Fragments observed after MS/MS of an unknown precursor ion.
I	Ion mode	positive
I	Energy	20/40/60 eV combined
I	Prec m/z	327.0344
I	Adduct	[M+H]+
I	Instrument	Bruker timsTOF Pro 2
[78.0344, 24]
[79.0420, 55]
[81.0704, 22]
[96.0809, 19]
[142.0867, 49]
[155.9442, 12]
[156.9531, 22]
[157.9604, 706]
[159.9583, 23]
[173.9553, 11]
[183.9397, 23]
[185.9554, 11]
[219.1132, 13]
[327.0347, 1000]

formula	C13H15BrN2O3
name	1-(3-bromopyridine-4-carbonyl)-6-methylpiperidine-3-carboxylic acid
smiles	c1cc(C(=O)N2CC(C(=O)O)CCC2C)c(Br)cn1
